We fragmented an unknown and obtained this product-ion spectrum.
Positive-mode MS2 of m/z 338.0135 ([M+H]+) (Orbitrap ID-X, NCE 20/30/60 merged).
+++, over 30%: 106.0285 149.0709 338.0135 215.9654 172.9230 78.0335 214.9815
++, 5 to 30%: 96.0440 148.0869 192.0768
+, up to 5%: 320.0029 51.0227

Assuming [M+H]+, subtracting the adduct gives 338.0135 - 1.0073 = 337.0062 Da for the neutral.
Allowing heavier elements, C13H12BrN3O3 fits at +0.1 ppm (RDBE 9).
Annotated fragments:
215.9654 C7H7BrNO2+, loss of C6H6N2O
172.9230 C5H2BrO2+, loss of C8H11N3O
149.0709 C8H9N2O+, loss of C5H4BrNO2
106.0285 C6H4NO+, loss of C7H9BrN2O2
78.0335 C5H4N+, loss of C8H9BrN2O3
Cleavage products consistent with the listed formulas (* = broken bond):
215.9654 *CCNC(=O)c1ccc(Br)o1
172.9230 *C(=O)c1ccc(Br)o1
149.0709 *CCNC(=O)c1cccnc1
106.0285 *C(=O)c1cccnc1
Output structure O=C(NCCNC(=O)c1ccc(Br)o1)c1cccnc1, formula C13H12BrN3O3.
